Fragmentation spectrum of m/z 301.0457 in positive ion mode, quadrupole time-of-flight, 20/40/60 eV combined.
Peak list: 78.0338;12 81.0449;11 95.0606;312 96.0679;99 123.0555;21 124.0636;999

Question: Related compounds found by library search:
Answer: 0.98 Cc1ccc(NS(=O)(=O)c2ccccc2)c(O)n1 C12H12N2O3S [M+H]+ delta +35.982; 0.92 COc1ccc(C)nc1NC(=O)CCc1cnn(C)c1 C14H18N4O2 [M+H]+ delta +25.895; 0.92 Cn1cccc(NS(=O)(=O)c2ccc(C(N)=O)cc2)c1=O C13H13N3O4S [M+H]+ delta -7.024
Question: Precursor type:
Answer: [M+H]+
Question: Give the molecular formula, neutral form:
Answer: C12H10F2N2O3S
Question: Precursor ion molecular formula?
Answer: C12H11F2N2O3S+
Question: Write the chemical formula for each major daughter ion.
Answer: 124.0636 C6H8N2O+, 96.0679 C5H8N2+, 95.0606 C5H7N2+
Question: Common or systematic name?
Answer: 2,6-difluoro-N-(2-hydroxy-6-methylpyridin-3-yl)benzene-1-sulfonamide
Question: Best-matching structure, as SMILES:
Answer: c1(F)cccc(F)c1S(=O)(=O)Nc1ccc(C)nc1O
